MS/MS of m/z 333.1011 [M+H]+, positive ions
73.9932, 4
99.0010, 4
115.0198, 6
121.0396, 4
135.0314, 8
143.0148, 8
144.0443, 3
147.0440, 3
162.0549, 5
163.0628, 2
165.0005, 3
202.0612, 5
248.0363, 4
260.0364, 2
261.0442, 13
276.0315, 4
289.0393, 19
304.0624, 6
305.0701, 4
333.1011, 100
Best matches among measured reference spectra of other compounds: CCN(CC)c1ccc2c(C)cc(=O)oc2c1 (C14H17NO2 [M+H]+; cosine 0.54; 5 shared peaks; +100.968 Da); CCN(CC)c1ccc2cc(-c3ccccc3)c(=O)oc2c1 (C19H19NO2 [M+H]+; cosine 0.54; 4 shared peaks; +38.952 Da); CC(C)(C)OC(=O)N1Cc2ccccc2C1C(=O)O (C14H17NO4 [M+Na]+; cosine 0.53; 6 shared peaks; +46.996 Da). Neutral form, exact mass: 332.0943. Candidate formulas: C15H16N4O3S (-1.5 ppm), C16H22Cl2O3 (-2.3 ppm), C10H19F3N4OS2 (-4.3 ppm); 36 CHNOPSFCl formulas within 5 ppm. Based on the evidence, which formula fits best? C15H16N4O3S. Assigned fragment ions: 305.0701 C13H13N4O3S+; 304.0624 C13H12N4O3S+; 289.0393 C12H9N4O3S+; 276.0315 C11H8N4O3S+; 261.0442 C11H9N4O2S+. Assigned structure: CCOc1cccc(-c2nn3c(=O)c(C)nnc3s2)c1OCC. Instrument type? Orbitrap ID-X, MSn scans merged into one pseudo-MS2. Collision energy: stepped or merged NCE 20/40/45/60.
